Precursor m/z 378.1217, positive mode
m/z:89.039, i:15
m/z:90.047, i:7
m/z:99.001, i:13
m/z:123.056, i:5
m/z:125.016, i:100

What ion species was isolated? [M+H]+
Formula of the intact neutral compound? C18H20ClN3O4
Diagnostic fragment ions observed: 125.016 = chlorobenzyl
Assigned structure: Cc1nn(Cc2ccccc2Cl)c(C)c1C(=O)N1CCOC(C(=O)O)C1
MS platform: Bruker timsTOF Pro 2
Which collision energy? 60 eV
CCS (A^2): 182.6
